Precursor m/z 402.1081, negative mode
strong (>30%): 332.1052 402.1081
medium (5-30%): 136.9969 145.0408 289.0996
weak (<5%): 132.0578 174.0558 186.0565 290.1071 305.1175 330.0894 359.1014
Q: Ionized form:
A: [M-H]-
Q: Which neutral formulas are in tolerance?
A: C10H17F4N9O2S (-2.1 ppm), C20H16F3N3O3 (+2.5 ppm), C19H24ClF2NO2S (-7.6 ppm), C18H24ClFNO4P (+9.5 ppm); 164 CHNOPSFCl formulas within 10 ppm
Q: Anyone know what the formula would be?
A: C20H16F3N3O3
Q: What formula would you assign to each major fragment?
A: 332.1052 C19H14N3O3-, 145.0408 C8H5N2O-, 136.9969 C3F3N2O-
Q: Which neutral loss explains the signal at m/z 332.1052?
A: CHF3
Q: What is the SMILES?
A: O=C(c1cccc(-c2noc(C(F)(F)F)n2)c1)N1CCCC1c1ccc(O)cc1
Q: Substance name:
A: 4-(1-{3-[5-(trifluoromethyl)-1,2,4-oxadiazol-3-yl]benzoyl}pyrrolidin-2-yl)phenol
Q: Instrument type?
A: Bruker timsTOF Pro 2
Q: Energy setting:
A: 20 eV
Q: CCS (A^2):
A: 183.0
